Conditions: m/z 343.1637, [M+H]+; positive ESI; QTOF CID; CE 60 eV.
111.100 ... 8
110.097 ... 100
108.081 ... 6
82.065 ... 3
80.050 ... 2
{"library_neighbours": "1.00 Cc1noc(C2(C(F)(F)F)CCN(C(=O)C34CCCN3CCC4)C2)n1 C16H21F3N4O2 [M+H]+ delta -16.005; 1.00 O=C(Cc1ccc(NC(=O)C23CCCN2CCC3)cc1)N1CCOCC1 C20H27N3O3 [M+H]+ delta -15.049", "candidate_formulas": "C17H21F3N2O2 (+2.7 ppm), C16H26ClF3O2 (-2.7 ppm), C13H28Cl2N4O2 (-7.3 ppm), C22H21F3 (-9.1 ppm); 57 CHNOPSFCl formulas within 10 ppm", "formula": "C17H21F3N2O2", "fragments": "110.097 C7H12N+, 108.081 C7H10N+, 82.065 C5H8N+", "smiles": "O=C(NCCOc1ccc(C(F)(F)F)cc1)C12CCCN1CCC2"}
